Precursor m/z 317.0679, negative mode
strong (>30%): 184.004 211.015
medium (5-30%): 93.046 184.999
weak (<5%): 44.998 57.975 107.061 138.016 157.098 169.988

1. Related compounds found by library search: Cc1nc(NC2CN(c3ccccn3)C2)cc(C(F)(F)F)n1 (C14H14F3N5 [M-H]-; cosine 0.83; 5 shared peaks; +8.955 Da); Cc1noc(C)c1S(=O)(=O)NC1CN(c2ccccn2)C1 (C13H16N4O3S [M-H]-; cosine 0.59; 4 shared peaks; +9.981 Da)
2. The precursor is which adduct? [M-H]-
3. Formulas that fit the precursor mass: C15H12F2N4S (+0.3 ppm), C16H18Cl2F2 (-0.6 ppm), C10H10N10OS (-2.5 ppm), C12H19ClN4S2 (+3.8 ppm), C14H11FN4O4 (-4.0 ppm); 37 CHNOPSFCl formulas within 5 ppm
4. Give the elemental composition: C15H12F2N4S
5. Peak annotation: 211.015 C9H5F2N2S-, 184.999 C7H3F2N2S-, 184.004 C8H4F2NS-, 169.988 C7H2F2NS-, 93.046 C5H5N2-
6. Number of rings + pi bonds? 11
7. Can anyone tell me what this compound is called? 4,6-difluoro-N-[1-(pyridin-2-yl)azetidin-3-yl]-1,3-benzothiazol-2-amine
8. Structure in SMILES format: c1(F)cc(F)cc2sc(NC3CN(c4ccccn4)C3)nc12
9. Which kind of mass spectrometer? Orbitrap ID-X
10. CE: 60% (normalized)
